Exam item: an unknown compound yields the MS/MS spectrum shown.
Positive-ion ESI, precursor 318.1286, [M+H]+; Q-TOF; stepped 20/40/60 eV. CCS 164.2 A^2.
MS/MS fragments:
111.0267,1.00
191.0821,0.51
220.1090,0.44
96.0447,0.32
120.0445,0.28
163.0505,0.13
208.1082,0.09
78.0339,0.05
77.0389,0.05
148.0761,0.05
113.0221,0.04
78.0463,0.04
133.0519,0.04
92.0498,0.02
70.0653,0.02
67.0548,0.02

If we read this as [M+H]+, the neutral should be 318.1286 - 1.0073 = 317.1213 Da.
We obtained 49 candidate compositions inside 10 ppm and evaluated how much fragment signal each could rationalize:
C14H24NO3PS -0.4 ppm, 100%
C15H24ClNO2S -1.0 ppm, 99%
C13H20FN3O3S +1.2 ppm, 100%
C16H19N3O2S +4.8 ppm, 100%
Tie-break: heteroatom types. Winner C16H19N3O2S (+4.8 ppm, RDBE 9); runner-up C14H24NO3PS needs more element kinds.
My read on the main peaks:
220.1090 C11H14N3O2+, loss of C5H6S
208.1082 C10H14N3O2+, loss of C6H6S
191.0821 C10H11N2O2+, loss of C6H9NS
163.0505 C8H7N2O2+, loss of C8H13NS
120.0445 C7H6NO+, loss of C9H14N2OS
111.0267 C6H7S+, loss of C10H13N3O2
96.0447 C5H6NO+, loss of C11H14N2OS
The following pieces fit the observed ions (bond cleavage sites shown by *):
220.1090 *CNC(=O)N1CCC(Oc2cccnc2)C1
208.1082 *NC(=O)N1CCC(Oc2cccnc2)C1
191.0821 *C(=O)N1CCC(Oc2cccnc2)C1
111.0267 *Cc1ccc(C)s1
Identified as Cc1ccc(CNC(=O)N2CCC(Oc3cccnc3)C2)s1 (molecular formula C16H19N3O2S).
